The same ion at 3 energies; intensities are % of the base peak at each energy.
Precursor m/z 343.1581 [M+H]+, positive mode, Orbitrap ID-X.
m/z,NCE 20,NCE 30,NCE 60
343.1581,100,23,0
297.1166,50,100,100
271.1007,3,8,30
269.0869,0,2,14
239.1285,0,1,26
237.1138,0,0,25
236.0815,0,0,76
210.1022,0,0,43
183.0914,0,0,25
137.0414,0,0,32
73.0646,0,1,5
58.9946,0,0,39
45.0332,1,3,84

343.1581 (C18H23N4OS+) rules the low-energy spectrum, and 297.1166 (C16H17N4S+) rules the high-energy one.
Question: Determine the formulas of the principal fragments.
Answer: 297.1166 C16H17N4S+; 271.1007 C14H15N4S+; 239.1285 C14H15N4+; 237.1138 C14H13N4+; 58.9946 C2H3S+; 45.0332 C2H5O+
Question: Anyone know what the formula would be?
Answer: C18H22N4OS
Question: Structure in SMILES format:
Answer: CCOCCSc1nnc(C)c2cnn(-c3ccc(C)c(C)c3)c12
